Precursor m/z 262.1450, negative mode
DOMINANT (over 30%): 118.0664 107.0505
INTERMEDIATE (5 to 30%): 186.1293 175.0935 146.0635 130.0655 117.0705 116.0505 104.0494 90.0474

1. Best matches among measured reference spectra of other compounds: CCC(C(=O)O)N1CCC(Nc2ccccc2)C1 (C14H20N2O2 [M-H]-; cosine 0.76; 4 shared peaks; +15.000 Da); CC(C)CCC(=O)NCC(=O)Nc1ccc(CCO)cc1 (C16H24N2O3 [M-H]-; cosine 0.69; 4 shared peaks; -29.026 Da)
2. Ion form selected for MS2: [M-H]-
3. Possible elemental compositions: C15H21NO3 (+0.5 ppm), C13H23F2NS (+1.3 ppm), C10H22ClN5O (+3.8 ppm); 9 CHNOPSFCl formulas within 10 ppm
4. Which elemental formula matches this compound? C15H21NO3
5. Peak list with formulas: 146.0635 C9H8NO-, 130.0655 C9H8N-, 118.0664 C8H8N-, 116.0505 C8H6N-, 107.0505 C7H7O-
6. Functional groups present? carboxylic acid; alcohol; tertiary amine; benzene ring; piperidine
7. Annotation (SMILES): CC1CC(C(=O)O)CN(Cc2ccc(CO)cc2)C1
8. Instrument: Bruker timsTOF Pro 2
9. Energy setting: 40 eV
10. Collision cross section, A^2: 176.0
